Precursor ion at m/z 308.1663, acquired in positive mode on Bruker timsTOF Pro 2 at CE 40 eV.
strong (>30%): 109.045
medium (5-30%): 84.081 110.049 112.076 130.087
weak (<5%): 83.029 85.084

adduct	[M+H]+
formula	C17H22FNO3
fragments	130.087 C6H12NO2+; 112.076 C6H10NO+; 109.045 C7H6F+; 84.081 C5H10N+
diagnostic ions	109.045 = fluorobenzyl
rdbe	7
groups	carboxylic acid, amide, benzene ring, pyrrolidine, aryl fluoride
name	1-[4-(2-fluorophenyl)-2-methylbutanoyl]-3-methylpyrrolidine-3-carboxylic acid
smiles	CC(CCc1ccccc1F)C(=O)N1CCC(C)(C(=O)O)C1
